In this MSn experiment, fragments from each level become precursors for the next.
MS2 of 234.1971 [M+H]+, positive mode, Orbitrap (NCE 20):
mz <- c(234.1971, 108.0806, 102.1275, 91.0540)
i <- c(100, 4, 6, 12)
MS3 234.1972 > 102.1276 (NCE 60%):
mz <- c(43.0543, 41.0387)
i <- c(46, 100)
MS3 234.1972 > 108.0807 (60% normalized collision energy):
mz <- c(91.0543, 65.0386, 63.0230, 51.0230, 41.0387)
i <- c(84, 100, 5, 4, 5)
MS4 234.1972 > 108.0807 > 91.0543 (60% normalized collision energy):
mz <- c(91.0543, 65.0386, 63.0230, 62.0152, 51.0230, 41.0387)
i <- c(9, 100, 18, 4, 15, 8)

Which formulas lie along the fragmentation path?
C14H24N3+ -(C8H8N2)-> C6H16N+
C14H24N3+ -(C7H14N2)-> C7H10N+ -(H3N)-> C7H7+
- Chemical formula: C14H23N3
- What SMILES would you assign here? c1ccccc1CN=C(N)NCCCCCC
- Name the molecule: 1-Benzyl-3-hexylguanidine
